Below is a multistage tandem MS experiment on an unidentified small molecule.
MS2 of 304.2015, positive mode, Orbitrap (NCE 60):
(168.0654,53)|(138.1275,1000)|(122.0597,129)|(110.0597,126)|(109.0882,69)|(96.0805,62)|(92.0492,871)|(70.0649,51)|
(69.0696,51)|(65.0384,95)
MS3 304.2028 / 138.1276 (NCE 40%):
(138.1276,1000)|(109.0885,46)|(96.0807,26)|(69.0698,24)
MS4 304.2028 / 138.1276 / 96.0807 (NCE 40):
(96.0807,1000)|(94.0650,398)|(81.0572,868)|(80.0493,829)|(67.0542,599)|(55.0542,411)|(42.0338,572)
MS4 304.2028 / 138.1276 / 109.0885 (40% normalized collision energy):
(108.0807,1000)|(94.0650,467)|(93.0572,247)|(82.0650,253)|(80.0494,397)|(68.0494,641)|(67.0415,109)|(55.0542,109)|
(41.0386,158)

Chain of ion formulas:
C17H26N3O2+, minus C8H10N2O2 gives C9H16N+, minus C3H6 gives C6H10N+
C17H26N3O2+, minus C8H10N2O2 gives C9H16N+, minus C2H5 gives C7H11N+
1. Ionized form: [M+H]+
2. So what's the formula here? C17H25N3O2
3. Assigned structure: COc1cc(C)cnc1C(=O)NCC1CCN(C2CC2)CC1
